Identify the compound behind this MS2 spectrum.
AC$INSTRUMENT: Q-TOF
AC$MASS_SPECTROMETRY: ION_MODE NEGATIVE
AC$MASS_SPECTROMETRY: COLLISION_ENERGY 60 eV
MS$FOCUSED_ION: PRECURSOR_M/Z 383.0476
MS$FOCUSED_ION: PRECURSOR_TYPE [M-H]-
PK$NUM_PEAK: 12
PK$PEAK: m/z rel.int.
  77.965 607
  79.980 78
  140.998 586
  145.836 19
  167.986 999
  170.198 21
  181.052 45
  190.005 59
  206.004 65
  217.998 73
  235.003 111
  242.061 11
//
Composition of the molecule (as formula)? C16H17ClN2O5S
What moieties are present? amide; sulfonamide; benzene ring; furan; aryl chloride
Structure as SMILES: NS(=O)(=O)c1cc(C(=O)Nc2cc(Cl)ccc2OCC2CCC2)co1
